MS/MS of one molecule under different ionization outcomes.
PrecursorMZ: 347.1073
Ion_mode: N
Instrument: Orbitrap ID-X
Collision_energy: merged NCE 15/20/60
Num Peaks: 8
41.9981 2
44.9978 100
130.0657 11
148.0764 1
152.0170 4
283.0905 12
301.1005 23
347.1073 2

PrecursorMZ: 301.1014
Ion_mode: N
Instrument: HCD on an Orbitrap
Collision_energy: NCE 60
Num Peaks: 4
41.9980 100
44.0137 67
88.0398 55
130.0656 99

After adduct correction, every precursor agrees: 302.1091 from 347.1073 as [M+HCOO]-; 302.1087 from 301.1014 as [M-H]-.
formula: C16H18N2O2S
fragments: from the [M+HCOO]- precursor, 301.1005 C16H17N2O2S-; 283.0905 C16H15N2OS-; 152.0170 C7H6NOS-; 130.0657 C9H8N-
smiles: C1(O)Cc2ccccc2C1NC(=O)NCc1ccc(C)s1
name: 1-[(1R,2S)-2-hydroxy-2,3-dihydro-1H-inden-1-yl]-3-[(5-methylthiophen-2-yl)methyl]urea
